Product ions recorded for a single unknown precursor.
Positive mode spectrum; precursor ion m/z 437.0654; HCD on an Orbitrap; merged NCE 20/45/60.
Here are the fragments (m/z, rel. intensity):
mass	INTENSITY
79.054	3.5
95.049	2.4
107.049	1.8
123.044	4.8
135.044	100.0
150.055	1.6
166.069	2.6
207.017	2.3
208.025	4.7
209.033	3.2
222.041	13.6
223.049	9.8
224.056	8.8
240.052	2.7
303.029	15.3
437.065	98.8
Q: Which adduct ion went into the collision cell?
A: [M+H]+
Q: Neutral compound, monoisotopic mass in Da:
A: 436.0585
Q: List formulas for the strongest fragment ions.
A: 224.056 C11H14NS2+, 222.041 C11H12NS2+, 209.033 C10H11NS2+, 208.025 C10H10NS2+, 135.044 C8H7O2+, 123.044 C7H7O2+, 79.054 C6H7+
Q: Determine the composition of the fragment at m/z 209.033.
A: C10H11NS2+
Q: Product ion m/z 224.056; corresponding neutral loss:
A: C8H7NO4S
Q: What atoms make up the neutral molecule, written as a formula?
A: C19H20N2O4S3
Q: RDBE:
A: 11
Q: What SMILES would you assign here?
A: CC(C)(C)c1csc(-c2csc(S(=O)(=O)NCc3ccc4c(c3)OCO4)c2)n1
Q: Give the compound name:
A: N-[(2H-1,3-BENZODIOXOL-5-YL)METHYL]-4-(4-TERT-BUTYL-1,3-THIAZOL-2-YL)THIOPHENE-2-SULFONAMIDE
